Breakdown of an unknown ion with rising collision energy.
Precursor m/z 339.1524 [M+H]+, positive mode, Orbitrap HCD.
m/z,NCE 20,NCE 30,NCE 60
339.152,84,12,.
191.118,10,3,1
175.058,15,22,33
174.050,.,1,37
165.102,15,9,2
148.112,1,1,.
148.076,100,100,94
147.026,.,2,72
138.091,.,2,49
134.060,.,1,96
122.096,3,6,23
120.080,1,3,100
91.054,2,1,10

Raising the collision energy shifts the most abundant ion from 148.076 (C9H10NO+) to 120.080 (C8H10N+).
Give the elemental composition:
C20H22N2OS
Can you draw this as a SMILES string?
CC(Cc1csc2ccccc12)NC(=O)c1cccc(N(C)C)c1
Name:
N-[1-(1-Benzothiophen-3-yl)propan-2-yl]-3-(dimethylamino)benzamide
